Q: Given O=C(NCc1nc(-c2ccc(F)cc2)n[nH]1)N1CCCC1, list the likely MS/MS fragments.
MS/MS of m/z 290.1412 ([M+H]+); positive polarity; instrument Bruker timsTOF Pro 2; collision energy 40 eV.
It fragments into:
70.0655 26 C4H8N+
72.0809 264 C4H10N+
98.0608 649 C5H8NO+
121.0453 27
122.0407 882
148.0560 49
176.0626 999 C9H7FN3+
219.0683 61 C10H8FN4O+
CCS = 168.4
